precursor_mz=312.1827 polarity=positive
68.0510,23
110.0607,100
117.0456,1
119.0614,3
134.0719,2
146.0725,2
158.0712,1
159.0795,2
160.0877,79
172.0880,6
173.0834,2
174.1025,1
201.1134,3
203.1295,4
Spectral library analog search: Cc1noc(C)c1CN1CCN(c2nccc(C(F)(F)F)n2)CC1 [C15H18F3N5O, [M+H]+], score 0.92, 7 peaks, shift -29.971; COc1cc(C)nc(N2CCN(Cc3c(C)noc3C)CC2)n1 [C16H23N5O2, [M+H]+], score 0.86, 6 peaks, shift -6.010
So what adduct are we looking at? [M+H]+
exact_mass_neutral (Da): 311.1746
Provide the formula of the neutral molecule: C17H21N5O
What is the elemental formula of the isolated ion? C17H22N5O+
Proposed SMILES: Cc1ccc(C#N)c(N2CCN(Cc3c(C)noc3C)CC2)n1
Instrument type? Bruker timsTOF Pro 2
Energy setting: 40 eV
Collision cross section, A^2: 180.0
